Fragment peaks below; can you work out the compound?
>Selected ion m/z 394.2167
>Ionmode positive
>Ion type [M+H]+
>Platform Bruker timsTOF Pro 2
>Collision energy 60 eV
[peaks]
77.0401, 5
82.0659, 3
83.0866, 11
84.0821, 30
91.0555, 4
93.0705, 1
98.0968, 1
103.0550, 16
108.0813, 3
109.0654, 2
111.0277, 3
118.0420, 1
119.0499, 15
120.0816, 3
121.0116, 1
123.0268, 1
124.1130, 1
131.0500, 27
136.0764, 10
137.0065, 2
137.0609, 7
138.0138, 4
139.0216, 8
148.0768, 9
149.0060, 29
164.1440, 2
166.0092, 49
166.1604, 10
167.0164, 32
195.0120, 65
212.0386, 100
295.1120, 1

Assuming [M+H]+, subtracting the adduct gives 394.2167 - 1.0073 = 393.2094 Da for the neutral.
Taking C20H31N3O3S from the 57 candidates at 10 ppm (+2.1 ppm error, RDBE 7).
Consistent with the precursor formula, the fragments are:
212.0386 C9H10NO3S+, loss of C11H22N2
195.0120 C9H7O3S+, loss of C11H25N3
167.0164 C8H7O2S+, loss of C12H25N3O
149.0060 C8H5OS+, loss of C12H27N3O2
84.0821 C5H10N+, loss of C15H22N2O3S; tetrahydropyridinium (piperidine type)
Rough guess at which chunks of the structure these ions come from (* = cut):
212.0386 *C(=O)c1cc(C)c(C)c(S(N)(=O)=O)c1
195.0120 *C(=O)c1cc(C)c(C)c(S(*)(=O)=O)c1
167.0164 *c1cc(C)c(C)c(S(*)(=O)=O)c1
84.0821 *C1CCN(*)CC1
These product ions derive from Cc1cc(C(=O)NC2CCN(C3CCCCC3)CC2)cc(S(N)(=O)=O)c1C, molecular formula C20H31N3O3S.
